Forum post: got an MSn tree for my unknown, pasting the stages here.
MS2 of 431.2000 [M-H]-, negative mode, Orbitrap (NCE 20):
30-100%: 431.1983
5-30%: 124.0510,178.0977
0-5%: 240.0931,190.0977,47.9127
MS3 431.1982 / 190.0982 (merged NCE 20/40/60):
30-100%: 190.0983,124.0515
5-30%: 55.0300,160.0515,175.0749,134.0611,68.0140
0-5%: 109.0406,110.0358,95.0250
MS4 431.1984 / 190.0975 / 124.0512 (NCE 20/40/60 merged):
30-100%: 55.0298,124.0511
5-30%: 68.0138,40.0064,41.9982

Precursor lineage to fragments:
C24H24FN6O-, minus C14H12FN3 gives C10H12N3O-
Q: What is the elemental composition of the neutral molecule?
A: C24H25FN6O
Q: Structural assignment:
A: CN(c1nccc(=O)[nH]1)C1CCN(c2nc3ccccc3n2Cc2ccc(F)cc2)CC1
Q: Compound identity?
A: Mizolastine
